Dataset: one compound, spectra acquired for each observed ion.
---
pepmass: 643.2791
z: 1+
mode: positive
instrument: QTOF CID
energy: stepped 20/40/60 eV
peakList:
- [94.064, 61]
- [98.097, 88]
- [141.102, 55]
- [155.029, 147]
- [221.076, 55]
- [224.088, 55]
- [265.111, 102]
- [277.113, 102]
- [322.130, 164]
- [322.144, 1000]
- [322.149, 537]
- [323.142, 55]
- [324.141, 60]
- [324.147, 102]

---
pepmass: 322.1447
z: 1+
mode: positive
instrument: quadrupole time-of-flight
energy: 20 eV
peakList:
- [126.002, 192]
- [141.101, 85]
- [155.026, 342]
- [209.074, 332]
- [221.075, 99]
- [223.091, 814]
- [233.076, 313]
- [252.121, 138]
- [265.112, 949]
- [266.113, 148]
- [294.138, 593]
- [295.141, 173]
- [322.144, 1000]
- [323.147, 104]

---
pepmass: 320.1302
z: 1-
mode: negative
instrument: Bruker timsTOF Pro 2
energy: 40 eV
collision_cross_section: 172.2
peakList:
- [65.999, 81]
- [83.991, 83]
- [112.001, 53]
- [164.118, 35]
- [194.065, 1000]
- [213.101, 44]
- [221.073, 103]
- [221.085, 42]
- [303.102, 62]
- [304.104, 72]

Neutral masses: 321.1359 from 643.2791 as [2M+H]+, 321.1374 from 322.1447 as [M+H]+, 321.1375 from 320.1302 as [M-H]-.
Question: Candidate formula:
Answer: C13H19N7OS
Question: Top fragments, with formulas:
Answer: from the [M+H]+ precursor, 209.074 C10H13N2OS+; 155.026 C6H7N2OS+; 126.002 C5H4NOS+
Question: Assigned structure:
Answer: C1CCC(Cc2nnn[nH]2)CN1C(=O)c1csc(CCN)n1
